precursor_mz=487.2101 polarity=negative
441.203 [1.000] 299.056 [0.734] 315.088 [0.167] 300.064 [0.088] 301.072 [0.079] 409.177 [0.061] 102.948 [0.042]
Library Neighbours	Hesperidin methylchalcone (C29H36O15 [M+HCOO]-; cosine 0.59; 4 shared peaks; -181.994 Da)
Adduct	[M+HCOO]-
Candidate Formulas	C25H26N6O2 (+0.4 ppm), C15H32FN6O6P (+3.2 ppm), C27H35ClOS (+4.9 ppm); 71 CHNOPSFCl formulas within 5 ppm
Formula	C25H26N6O2
Rdbe	16
Name	Theliatinib
Smiles	C1CC2CN(C(=O)Nc3cc4c(Nc5cccc(C#C)c5)ncnc4cc3OC)CC2N1C
Instrument	Orbitrap ID-X, MSn scans merged into one pseudo-MS2
Collision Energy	merged NCE 15/20/40/60
